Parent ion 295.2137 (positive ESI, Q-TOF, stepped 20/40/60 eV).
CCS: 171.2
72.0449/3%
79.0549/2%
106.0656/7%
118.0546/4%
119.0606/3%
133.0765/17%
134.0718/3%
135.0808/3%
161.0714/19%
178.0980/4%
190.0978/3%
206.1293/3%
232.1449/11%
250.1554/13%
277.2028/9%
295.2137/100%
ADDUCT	[M+H]+
FORMULA	C15H26N4O2
NEUTRAL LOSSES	H2O (water) to 277.2028, C2H7N (dimethylamine or ethylamine) to 250.1554
SMILES	CCC(O)CN1CCCC(c2n[nH]cc2C(=O)N(C)C)C1
